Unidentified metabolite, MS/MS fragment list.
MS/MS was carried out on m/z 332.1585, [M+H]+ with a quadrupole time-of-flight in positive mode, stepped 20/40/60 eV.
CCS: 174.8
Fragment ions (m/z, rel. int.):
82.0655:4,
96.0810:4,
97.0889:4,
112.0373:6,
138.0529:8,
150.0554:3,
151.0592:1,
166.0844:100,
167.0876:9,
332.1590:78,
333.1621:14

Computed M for [M+H]+: 332.1585 - 1.0073 = 331.1512
Q: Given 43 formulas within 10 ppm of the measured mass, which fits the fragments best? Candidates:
C10H18FN9O3 -1.3 ppm, 91%
C15H20F3N3O2 +1.4 ppm, 91%
C13H17N9O2 +2.1 ppm, 91%
C11H22N7O3P -2.9 ppm, 91%
Both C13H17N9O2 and C15H20F3N3O2 rationalize the MS/MS pattern to the same extent, and the correct formula is C15H20F3N3O2 (+1.4 ppm, RDBE 6).
Annotated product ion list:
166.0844 C7H11F3N+, loss of C8H10N2O2
138.0529 C5H7F3N+, loss of C10H14N2O2
112.0373 C3H5F3N+, loss of C12H16N2O2
97.0889 C6H11N+, loss of C9H10F3N2O2
96.0810 C6H10N+, loss of C9H11F3N2O2
82.0655 C5H8N+, loss of C10H13F3N2O2
Spectrum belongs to 2-cyclobutyl-N-[1-methyl-6-(trifluoromethyl)piperidin-3-yl]-1,3-oxazole-4-carboxamide (C15H20F3N3O2); structure given as CN1CC(NC(=O)c2coc(C3CCC3)n2)CCC1C(F)(F)F.
